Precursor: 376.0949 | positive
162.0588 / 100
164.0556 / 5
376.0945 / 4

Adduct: [M+H]+
Formula: C15H16F3N3O3S
Fragments: 162.0588 C6H12NO2S+
Rdbe: 8
Groups: sulfone; tertiary amine; benzene ring; trifluoromethyl
Smiles: CN(Cc1nc(-c2ccc(C(F)(F)F)cc2)no1)C1CCS(=O)(=O)C1
Instrument: Bruker timsTOF Pro 2
Collision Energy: 20 eV
Ccs: 187.4
